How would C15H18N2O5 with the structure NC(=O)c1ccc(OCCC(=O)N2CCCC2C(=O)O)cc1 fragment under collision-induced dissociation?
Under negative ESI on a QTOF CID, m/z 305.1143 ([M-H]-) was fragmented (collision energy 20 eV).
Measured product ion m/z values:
Product m/z:
136.041, 168.067, 124.076, 93.034, 122.061
I:
1.00, 0.78, 0.07, 0.03, 0.03
assignment:
C7H6NO2-, C8H10NO3-, C7H10NO-, C6H5O-, C7H8NO-
CCS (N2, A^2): 190.1
